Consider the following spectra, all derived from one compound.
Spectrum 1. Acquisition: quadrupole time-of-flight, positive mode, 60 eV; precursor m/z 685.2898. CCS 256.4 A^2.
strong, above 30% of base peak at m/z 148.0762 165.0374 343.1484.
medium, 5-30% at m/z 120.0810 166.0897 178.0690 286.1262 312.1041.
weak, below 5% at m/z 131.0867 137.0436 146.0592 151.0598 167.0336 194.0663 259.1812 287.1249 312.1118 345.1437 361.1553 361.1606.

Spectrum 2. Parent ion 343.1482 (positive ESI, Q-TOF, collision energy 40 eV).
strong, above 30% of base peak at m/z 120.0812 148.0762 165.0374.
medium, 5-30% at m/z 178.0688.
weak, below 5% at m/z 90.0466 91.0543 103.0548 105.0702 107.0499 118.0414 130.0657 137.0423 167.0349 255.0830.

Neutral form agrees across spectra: 342.1413 from 685.2898 as [2M+H]+, 342.1409 from 343.1482 as [M+H]+.
Question: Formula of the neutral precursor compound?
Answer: C19H22N2O2S
Question: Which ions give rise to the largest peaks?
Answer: from the [M+H]+ precursor, 178.0688 C10H12NS+, 165.0374 C9H9OS+, 148.0762 C9H10NO+, 120.0812 C8H10N+, 91.0543 C7H7+
Question: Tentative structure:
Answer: CNC(=O)c1ccc(CN(C)C(=O)c2cc3c(s2)CCCC3)cc1
